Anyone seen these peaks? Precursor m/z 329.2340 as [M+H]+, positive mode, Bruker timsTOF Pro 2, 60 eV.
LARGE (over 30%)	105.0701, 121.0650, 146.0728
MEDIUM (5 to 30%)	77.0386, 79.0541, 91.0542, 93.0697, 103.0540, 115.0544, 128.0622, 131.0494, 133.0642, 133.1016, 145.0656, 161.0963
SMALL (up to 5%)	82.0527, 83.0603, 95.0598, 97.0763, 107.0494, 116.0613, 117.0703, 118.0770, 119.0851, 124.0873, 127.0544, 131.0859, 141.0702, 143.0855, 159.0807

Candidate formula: C19H28N4O. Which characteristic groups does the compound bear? secondary amine, tertiary amine, benzene ring, pyrazole. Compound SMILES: N(CC(c1cnn(C)c1)N(C)C)C1CCCOc2cc(C)ccc21.
